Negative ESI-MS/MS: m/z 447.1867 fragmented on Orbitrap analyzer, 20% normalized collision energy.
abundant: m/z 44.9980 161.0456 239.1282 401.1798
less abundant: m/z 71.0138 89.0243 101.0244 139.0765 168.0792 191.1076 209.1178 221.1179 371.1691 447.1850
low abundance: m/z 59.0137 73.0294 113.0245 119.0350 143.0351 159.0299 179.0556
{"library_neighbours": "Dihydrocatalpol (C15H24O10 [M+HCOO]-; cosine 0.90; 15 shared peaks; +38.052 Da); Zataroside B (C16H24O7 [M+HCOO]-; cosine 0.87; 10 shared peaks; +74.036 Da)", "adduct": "[M+HCOO]-", "formula": "C19H30O9", "fragments": "401.1798 C19H29O9-, 239.1282 C13H19O4-, 221.1179 C13H17O3-, 209.1178 C12H17O3-, 161.0456 C6H9O5-, 139.0765 C8H11O2-, 71.0138 C3H3O2-, 44.9980 CHO2-", "np_class": "Terpenoids / Apocarotenoids", "groups": "ketone; alcohol; glycoside", "smiles": "CC(C=CC1(O)C2(C)COC1(C)CC(=O)C2)OC1OC(CO)C(O)C(O)C1O", "name": "Spionoside B"}
